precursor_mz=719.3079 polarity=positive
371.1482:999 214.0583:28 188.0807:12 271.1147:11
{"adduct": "[2M+Na]+", "neutral_mass": "348.1586", "formula": "C20H20N4O2", "fragments": "371.1482 C20H20N4NaO2+", "smiles": "O=C(NCCNC(=O)c1cccnc1)NCc1ccc2ccccc2c1", "instrument": "Bruker timsTOF Pro 2", "collision_energy": "60 eV", "ccs": "262.1"}
